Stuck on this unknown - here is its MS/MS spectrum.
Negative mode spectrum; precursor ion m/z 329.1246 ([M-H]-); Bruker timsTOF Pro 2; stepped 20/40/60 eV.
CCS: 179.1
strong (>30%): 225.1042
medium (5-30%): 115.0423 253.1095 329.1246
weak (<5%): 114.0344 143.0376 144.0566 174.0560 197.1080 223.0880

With [M-H]- as the ion type, we get M = 329.1246 + 1.0073 = 330.1319.
Mass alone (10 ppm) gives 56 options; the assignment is C16H18N4O4, error -2.8 ppm, RDBE 10.
Breaking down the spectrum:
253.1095 C14H13N4O-, loss of C2H4O3
174.0560 C10H8NO2-, loss of C6H9N3O2
115.0423 C8H5N-, loss of C8H12N3O4
Compound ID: 2-(methoxymethyl)-1-[4-(1H-1,2,3-triazol-1-yl)benzoyl]pyrrolidine-2-carboxylic acid; molecular formula C16H18N4O4; SMILES COCC1(C(=O)O)CCCN1C(=O)c1ccc(-n2ccnn2)cc1
